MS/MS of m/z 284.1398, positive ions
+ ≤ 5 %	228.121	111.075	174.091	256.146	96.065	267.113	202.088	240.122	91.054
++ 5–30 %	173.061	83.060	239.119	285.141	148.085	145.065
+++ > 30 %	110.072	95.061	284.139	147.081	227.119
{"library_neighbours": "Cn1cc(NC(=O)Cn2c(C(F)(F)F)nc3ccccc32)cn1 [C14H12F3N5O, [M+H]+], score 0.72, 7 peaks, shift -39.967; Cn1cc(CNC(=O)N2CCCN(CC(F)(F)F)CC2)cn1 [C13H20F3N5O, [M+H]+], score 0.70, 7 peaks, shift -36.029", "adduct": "[M+H-NH3]+", "formula": "C16H20N4O2", "fragments": "147.081 C10H11O+; 110.072 C5H8N3+; 95.061 C5H7N2+", "groups": "amide; methoxy; primary amine; benzene ring; pyrazole", "smiles": "O=C(NCc1cnn(C)c1)C1(N)CCc2c(OC)cccc21", "name": "1-amino-4-methoxy-N-[(1-methyl-1H-pyrazol-4-yl)methyl]-2,3-dihydro-1H-indene-1-carboxamide", "instrument": "Bruker timsTOF Pro 2", "collision_energy": "20 eV", "ccs": "177.3"}
